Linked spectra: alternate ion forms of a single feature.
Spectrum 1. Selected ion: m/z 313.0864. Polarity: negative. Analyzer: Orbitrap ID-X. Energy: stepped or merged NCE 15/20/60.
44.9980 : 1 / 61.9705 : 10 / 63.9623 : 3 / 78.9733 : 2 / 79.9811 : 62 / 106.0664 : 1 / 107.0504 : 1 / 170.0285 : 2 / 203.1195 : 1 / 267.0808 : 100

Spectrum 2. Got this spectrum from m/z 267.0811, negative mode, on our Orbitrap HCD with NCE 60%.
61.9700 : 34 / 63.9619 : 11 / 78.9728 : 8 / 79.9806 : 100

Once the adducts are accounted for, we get 268.0882 from 313.0864 as [M+HCOO]-, 268.0884 from 267.0811 as [M-H]-.
1. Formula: C12H16N2O3S
2. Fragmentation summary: from the [M+HCOO]- precursor, 267.0808 C12H15N2O3S-, 79.9811 H2NO2S-, 61.9705 NOS-
3. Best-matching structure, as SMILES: Cc1ccc(S(N)(=O)=O)c(C(=O)NCC2CC2)c1
